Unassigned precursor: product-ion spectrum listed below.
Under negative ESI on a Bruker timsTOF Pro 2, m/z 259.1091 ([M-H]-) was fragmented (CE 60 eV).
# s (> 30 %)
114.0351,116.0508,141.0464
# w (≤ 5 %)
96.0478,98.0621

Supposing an [M-H]- ion, M works out to 259.1091 + 1.0073 = 260.1164 Da.
Mass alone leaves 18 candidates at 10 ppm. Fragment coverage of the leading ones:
C14H16N2O3 +1.1 ppm, 98%
C8H17N6O2P +5.1 ppm, 80%
C7H13FN8O2 +7.0 ppm, 100%
C12H13FN6 -8.4 ppm, 97%
C14H16N2O3 or C7H13FN8O2? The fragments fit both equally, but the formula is C14H16N2O3 (+1.1 ppm, RDBE 8).
Here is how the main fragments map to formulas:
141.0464 C9H5N2-, loss of C5H10O3
116.0508 C8H6N-, loss of C6H9NO3
114.0351 C8H4N-, loss of C6H11NO3
Parts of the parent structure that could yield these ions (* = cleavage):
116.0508 *c1cccc2cc[nH]c12
114.0351 *c1cccc2cc[nH]c12
Our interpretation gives 4-[(1H-indol-7-yl)formamido]pentanoic acid (C14H16N2O3): CC(CCC(=O)O)NC(=O)c1cccc2cc[nH]c12
